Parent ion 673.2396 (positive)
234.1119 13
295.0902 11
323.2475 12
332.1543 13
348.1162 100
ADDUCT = [2M+Na]+
FORMULA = C15H20FN3O2S
SMILES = COc1cc(F)ccc1N1CCN(C(=O)C2CSCN2)CC1
INSTRUMENT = Bruker timsTOF Pro 2
COLLISION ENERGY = 40 eV
CCS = 266.7
